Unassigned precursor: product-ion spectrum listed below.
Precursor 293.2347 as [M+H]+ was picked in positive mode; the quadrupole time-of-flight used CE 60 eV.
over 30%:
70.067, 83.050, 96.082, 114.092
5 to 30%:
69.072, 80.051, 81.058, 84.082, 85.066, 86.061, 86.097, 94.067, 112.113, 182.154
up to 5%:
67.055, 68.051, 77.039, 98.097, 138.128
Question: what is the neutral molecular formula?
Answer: C16H28N4O
Question: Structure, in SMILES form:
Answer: CCn1c(C)nnc1CN(CC1CCCO1)C1CCCC1
Question: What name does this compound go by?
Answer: N-[(4-ethyl-5-methyl-4H-1,2,4-triazol-3-yl)methyl]-N-[(oxolan-2-yl)methyl]cyclopentanamine
